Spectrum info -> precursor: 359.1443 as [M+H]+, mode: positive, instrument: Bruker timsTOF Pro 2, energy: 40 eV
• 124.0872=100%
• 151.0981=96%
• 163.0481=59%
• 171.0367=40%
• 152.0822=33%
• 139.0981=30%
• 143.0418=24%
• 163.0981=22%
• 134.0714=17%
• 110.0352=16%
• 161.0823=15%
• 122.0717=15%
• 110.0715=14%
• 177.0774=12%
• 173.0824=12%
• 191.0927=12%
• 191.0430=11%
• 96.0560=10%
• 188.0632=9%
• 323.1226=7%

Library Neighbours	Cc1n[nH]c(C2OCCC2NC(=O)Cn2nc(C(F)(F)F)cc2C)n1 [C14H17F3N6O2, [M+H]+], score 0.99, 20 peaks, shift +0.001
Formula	C14H17F3N6O2
Smiles	Cc1n[nH]c(C2OCCC2NC(=O)Cn2cc(C)c(C(F)(F)F)n2)n1
